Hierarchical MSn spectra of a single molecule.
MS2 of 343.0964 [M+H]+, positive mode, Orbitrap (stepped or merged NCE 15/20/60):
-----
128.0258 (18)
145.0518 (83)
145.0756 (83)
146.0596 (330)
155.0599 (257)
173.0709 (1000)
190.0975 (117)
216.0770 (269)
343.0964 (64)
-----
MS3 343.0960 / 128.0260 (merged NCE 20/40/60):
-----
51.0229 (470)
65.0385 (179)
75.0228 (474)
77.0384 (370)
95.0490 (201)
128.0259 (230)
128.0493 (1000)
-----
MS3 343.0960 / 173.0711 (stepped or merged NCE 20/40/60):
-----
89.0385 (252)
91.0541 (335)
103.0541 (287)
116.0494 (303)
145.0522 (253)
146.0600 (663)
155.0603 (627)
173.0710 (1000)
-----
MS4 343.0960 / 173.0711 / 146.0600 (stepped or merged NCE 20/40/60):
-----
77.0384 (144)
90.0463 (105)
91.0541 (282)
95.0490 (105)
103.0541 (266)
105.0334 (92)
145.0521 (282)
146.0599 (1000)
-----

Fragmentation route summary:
C17H16ClN4O2+, minus C11H9N3O2 gives C6H7ClN+
C17H16ClN4O2+, minus C7H7ClN2O gives C10H9N2O+, minus CHN gives C9H8NO+
Formula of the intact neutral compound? C17H15ClN4O2
Inferred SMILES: c12ccccc1c(=O)n(C)nc2CNC(=O)Nc1ccccc1Cl
